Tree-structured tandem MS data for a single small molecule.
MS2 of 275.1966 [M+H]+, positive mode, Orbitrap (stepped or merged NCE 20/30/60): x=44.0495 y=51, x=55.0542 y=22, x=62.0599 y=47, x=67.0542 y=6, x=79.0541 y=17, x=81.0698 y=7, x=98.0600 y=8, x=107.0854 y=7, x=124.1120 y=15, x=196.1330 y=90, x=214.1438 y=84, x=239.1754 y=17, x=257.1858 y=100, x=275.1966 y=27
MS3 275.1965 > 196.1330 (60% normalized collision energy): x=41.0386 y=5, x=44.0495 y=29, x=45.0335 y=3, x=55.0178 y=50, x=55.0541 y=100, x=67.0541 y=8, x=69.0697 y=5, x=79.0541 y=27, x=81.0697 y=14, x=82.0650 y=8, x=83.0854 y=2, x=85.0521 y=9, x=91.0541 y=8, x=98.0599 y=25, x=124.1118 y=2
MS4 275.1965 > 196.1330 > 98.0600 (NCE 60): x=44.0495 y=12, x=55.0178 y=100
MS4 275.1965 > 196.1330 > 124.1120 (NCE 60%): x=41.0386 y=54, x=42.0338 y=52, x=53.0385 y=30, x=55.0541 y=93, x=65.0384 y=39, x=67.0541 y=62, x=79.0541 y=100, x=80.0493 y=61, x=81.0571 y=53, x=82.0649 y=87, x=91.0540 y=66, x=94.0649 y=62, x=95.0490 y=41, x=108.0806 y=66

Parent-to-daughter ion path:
C13H27N2O4+ -(C2H9NO2)-> C11H18NO2+ -(C6H10O)-> C5H8NO+
C13H27N2O4+ -(C2H9NO2)-> C11H18NO2+ -(C3H4O2)-> C8H14N+
Q: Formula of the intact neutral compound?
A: C13H26N2O4
Q: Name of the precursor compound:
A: Adelmidrol
Q: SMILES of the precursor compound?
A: O=C(CCCCCCCC(=O)NCCO)NCCO
